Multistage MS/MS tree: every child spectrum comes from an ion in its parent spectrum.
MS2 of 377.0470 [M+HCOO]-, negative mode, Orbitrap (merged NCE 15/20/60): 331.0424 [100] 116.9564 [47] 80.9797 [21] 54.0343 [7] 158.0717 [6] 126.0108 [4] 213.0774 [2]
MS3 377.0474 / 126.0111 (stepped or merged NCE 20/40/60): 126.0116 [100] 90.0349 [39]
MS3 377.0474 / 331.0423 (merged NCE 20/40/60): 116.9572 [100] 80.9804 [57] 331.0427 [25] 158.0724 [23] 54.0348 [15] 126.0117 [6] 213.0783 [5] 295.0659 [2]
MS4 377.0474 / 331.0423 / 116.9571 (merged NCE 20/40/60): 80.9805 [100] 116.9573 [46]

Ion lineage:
C16H14ClN4O3S-, minus CH2O2 gives C15H12ClN4OS-, minus C11H10N4O gives C4H2ClS-
- Neutral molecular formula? C15H13ClN4OS
- Please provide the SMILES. Cn1nc(-c2ccncc2)cc1CNC(=O)c1ccc(Cl)s1
